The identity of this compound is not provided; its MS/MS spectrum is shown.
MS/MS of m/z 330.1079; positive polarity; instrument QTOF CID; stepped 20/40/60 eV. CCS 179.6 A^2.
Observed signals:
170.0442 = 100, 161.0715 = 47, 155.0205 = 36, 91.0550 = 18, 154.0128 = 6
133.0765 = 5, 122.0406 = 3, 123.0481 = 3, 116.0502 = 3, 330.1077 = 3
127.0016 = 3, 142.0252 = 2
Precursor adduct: [M+H]+
Which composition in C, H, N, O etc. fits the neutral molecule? C17H16FN3OS
Rings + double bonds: 11
Which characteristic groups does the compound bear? aniline nitrogen; thioether; benzene ring; aryl fluoride
Molecular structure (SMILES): CSc1ccc(NCc2nnc(Cc3ccccc3)o2)cc1F
Which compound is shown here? N-[(5-benzyl-1,3,4-oxadiazol-2-yl)methyl]-3-fluoro-4-(methylsulfanyl)aniline
